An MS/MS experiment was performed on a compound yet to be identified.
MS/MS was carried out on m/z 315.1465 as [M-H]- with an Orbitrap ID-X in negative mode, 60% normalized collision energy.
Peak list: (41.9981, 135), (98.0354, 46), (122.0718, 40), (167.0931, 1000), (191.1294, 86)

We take [M-H]-, so the intact neutral weighs 315.1465 + 1.0073 = 316.1538 Da.
Candidate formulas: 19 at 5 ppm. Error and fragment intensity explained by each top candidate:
C16H20N4O3 +0.7 ppm, 100%
C13H21FN4O4 -2.9 ppm, 100%
C11H21ClN8O +3.5 ppm, 100%
Tied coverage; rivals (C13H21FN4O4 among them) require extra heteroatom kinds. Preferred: C16H20N4O3, +0.7 ppm, RDBE 9.
Diagnostic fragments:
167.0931 C7H11N4O-, loss of C9H8O2
122.0718 C6H8N3-, loss of C10H11NO3
98.0354 C3H4N3O-, loss of C13H15NO2
41.9981 CNO-, loss of C15H19N3O2; cyanate
Fragment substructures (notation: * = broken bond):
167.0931 *N1CCCC(c2n[nH]c(=O)[nH]2)C1
98.0354 *C(*)c1n[nH]c(=O)[nH]1
Our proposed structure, Cc1ccc(CC(=O)N2CCCC(c3n[nH]c(=O)[nH]3)C2)cc1O, matches the formula C16H20N4O3.
